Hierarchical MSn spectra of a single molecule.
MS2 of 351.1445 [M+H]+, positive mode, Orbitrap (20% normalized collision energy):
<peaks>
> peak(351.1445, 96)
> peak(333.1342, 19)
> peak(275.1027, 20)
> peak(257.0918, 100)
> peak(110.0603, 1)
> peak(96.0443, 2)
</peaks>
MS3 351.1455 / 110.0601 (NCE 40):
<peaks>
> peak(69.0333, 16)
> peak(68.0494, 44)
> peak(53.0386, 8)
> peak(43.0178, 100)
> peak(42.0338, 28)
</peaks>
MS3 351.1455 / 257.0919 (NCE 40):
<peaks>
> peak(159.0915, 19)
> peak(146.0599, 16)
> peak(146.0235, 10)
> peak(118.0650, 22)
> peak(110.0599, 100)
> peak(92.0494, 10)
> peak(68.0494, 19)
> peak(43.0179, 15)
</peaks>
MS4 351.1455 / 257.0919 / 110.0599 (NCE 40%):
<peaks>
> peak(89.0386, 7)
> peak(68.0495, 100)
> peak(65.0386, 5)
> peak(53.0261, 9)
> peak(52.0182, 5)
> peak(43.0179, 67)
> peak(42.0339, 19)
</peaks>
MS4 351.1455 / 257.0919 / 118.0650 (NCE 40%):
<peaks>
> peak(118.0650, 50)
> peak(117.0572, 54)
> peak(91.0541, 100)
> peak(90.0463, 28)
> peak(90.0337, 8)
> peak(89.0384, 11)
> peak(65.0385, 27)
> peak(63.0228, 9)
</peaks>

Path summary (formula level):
C19H19N4O3+, minus C13H11N3O2 gives C6H8NO+
C19H19N4O3+, minus C5H6N2 gives C14H13N2O3+, minus C8H5NO2 gives C6H8NO+
C19H19N4O3+, minus C5H6N2 gives C14H13N2O3+, minus C6H5NO3 gives C8H8N+
Based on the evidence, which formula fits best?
C19H18N4O3
Structure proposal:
Cc1noc(C)c1CC(=O)Nc1cccc(C(=O)Nc2ccccn2)c1
Name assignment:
3-[2-(3,5-dimethyl-1,2-oxazol-4-yl)acetamido]-N-(pyridin-2-yl)benzamide
